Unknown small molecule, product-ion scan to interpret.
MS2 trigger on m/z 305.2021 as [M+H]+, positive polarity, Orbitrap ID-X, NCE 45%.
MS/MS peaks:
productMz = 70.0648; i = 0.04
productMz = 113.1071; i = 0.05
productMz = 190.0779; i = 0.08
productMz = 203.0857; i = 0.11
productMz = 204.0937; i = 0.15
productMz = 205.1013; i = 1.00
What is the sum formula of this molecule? C21H24N2. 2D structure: c1cccc2c1C(CN1CCN(C)CC1)c1ccccc1C=C2.
